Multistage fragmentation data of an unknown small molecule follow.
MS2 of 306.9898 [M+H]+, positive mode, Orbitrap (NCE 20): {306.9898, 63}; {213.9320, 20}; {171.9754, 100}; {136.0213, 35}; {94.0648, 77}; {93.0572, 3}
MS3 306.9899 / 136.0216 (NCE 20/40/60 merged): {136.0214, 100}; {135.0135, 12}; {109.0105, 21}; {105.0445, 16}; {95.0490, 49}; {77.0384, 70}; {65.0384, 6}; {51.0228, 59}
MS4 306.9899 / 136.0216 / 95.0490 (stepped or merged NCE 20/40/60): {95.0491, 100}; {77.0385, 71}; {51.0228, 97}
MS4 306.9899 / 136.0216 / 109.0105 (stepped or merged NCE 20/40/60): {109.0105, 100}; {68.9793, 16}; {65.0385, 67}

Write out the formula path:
C13H12BrN2S+, minus C6H6BrN gives C7H6NS+, minus CHN gives C6H5S+
formula	C13H11BrN2S
name	1-(2-bromophenyl)-3-phenylthiourea
smiles	c1cccc(Br)c1NC(=S)Nc1ccccc1
